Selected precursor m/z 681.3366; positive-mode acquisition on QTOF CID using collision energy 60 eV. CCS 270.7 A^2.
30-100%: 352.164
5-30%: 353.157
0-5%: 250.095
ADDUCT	[2M+Na]+
NEUTRAL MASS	329.1739
FORMULA	C18H23N3O3
SMILES	C1COC(COC(C)C(=O)Nc2cc(-c3ccccc3C)n[nH]2)C1
